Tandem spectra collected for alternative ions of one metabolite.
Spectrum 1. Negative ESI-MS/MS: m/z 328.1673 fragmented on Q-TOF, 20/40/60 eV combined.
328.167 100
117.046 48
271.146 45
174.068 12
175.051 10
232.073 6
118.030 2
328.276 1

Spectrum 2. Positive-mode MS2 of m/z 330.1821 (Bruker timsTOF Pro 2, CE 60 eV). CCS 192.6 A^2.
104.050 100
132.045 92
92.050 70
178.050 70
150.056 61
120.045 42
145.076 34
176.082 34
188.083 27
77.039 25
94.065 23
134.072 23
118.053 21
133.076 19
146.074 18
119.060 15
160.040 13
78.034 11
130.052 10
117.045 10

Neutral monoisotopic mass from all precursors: 329.1746 from 328.1673 as [M-H]-; 329.1748 from 330.1821 as [M+H]+.
FORMULA: C18H23N3O3
FRAGMENTS: from the [M+H]+ precursor, 150.056 C8H8NO2+; 132.045 C8H6NO+; 120.045 C7H6NO+; 104.050 C7H6N+; 92.050 C6H6N+
SMILES: Cc1nnc(-c2cccc(NC(=O)COC3CCCC(C)C3)c2)o1
